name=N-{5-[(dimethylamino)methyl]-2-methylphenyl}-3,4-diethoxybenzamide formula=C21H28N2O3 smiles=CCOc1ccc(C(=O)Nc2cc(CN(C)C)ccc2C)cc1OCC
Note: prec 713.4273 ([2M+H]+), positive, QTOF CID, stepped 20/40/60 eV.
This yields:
peak_mz,norm. int.,label
193.0864,0.56,C11H13O3+
284.1278,0.04,C17H18NO3+
312.1585,0.27,C19H22NO3+
357.2175,1.00,C21H29N2O3+
CCS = 269.1
